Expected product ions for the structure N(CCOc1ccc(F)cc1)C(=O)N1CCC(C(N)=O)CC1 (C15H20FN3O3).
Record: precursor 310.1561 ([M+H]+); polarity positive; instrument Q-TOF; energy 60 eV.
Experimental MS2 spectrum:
Tall [>30%] at m/z 67.0548 [C5H7+], 84.0812 [C5H10N+], 94.0654 [C6H8N+].
Medium [5-30%] at m/z 67.0405 [C4H5N+], 77.0383 [C6H5+], 109.0471 [C7H6F+], 110.0600 [C6H8NO+], 112.0748 [C6H10NO+].
CCS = 171.7
